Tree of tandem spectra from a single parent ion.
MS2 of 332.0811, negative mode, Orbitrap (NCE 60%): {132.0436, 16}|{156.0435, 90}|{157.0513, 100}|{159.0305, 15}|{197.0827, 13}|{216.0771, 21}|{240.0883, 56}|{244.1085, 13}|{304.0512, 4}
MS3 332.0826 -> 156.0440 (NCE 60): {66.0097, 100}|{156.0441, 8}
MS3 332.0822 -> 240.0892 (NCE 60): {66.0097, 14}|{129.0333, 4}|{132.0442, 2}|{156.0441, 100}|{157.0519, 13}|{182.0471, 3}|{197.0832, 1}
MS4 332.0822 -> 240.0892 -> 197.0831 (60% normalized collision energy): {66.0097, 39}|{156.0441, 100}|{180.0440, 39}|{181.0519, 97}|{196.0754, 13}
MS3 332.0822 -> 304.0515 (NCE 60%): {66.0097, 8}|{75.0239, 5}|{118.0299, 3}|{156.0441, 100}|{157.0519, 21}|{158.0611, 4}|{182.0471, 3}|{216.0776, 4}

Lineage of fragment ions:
C14H14N5O3S- -(C2H4O2S)-> C12H10N5O- -(CHNO)-> C11H9N4-
C14H14N5O3S- -(C2H4)-> C12H10N5O3S-
Anyone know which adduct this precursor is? [M-H]-
Formula: C14H15N5O3S
Tentative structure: CC1(NC(=O)c2ccc3c(c2)S(=O)(=O)Nc2ncnn2-3)CCC1
